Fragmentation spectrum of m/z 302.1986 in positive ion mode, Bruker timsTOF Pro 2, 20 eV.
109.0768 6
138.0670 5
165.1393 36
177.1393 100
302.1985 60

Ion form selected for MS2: [M+H]+. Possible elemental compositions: C15H28ClN3O (-2.5 ppm), C8H25ClFN9 (+2.6 ppm), C16H23N5O (+3.5 ppm), C10H25F2N5O3 (-4.1 ppm), C11H23F4N5 (+7.9 ppm); 10 CHNOPSFCl formulas within 10 ppm. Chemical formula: C16H23N5O. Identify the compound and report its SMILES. n1c(C2CCCCC2)c(CNc2cc(OC)ncn2)cn1C.
